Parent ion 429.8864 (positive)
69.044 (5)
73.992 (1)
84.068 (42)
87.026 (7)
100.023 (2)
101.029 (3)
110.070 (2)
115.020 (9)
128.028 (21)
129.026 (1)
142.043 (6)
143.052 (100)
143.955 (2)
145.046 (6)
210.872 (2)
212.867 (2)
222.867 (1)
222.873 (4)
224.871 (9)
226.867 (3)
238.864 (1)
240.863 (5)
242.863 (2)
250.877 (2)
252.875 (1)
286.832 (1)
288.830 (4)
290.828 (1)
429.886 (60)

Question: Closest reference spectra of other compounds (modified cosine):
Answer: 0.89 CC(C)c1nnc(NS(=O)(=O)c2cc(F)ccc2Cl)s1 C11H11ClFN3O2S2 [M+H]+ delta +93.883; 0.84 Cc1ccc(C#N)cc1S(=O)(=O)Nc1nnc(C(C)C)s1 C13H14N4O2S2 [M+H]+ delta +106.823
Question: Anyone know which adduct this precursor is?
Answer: [M+H]+
Question: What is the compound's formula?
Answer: C11H10BrCl2N3O2S2
Question: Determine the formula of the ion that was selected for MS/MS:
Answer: C11H11BrCl2N3O2S2+
Question: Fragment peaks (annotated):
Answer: 142.043 C5H8N3S+, 128.028 C4H6N3S+
Question: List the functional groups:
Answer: sulfonamide, benzene ring, aryl chloride, aryl bromide
Question: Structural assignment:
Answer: CC(C)c1nnc(NS(=O)(=O)c2cc(Br)c(Cl)cc2Cl)s1
Question: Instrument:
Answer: Bruker timsTOF Pro 2
Question: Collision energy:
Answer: stepped 20/40/60 eV
Question: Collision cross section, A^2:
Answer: 182.0
